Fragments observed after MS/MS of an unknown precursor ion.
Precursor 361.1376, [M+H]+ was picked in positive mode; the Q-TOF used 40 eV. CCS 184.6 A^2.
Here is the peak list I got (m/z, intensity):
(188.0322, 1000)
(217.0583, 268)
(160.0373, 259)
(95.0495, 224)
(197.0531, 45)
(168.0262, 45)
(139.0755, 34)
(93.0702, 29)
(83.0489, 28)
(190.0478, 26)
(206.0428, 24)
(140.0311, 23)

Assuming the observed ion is [M+H]+, M is 361.1376 - 1.0073 = 360.1303 Da.
97 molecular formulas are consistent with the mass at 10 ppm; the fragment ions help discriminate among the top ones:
C16H19F3N2O4 +1.8 ppm, 100%
C12H21N6O5P -2.2 ppm, 100%
C14H16N8O4 +2.4 ppm, 100%
C13H21ClN6O4 -2.7 ppm, 100%
C12H21FN8S2 -3.2 ppm, 100%
On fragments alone C16H19F3N2O4 and C14H16N8O4 are a draw. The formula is C16H19F3N2O4 (+1.8 ppm, RDBE 7).
Candidate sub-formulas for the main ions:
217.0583 C9H8F3N2O+, loss of C7H12O3
188.0322 C8H5F3NO+, loss of C8H15NO3
160.0373 C7H5F3N+, loss of C9H15NO4
139.0755 C8H11O2+, loss of C8H9F3N2O2
95.0495 C6H7O+, loss of C10H13F3N2O3
Substructures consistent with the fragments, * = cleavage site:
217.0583 *CNC(=O)c1ccc(C(F)(F)F)nc1C
188.0322 *C(=O)c1ccc(C(F)(F)F)nc1C
160.0373 *c1ccc(C(F)(F)F)nc1C
139.0755 *CC(C(*)=O)C1CCOCC1
So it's FC(F)(F)c1ccc(C(=O)NCC(C(=O)O)C2CCOCC2)c(C)n1, which fits C16H19F3N2O4.
